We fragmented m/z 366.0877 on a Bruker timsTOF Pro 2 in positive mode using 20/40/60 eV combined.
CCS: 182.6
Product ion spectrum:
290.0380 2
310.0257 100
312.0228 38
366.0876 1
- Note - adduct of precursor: [M+Na]+
- Top-ranked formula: C16H19ClFNO4
- Precursor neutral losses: C4H8 (butene) to 310.0257
- Structural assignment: CC(C)(C)OC(=O)c1c(F)ccc(NC(=O)C2CCCO2)c1Cl
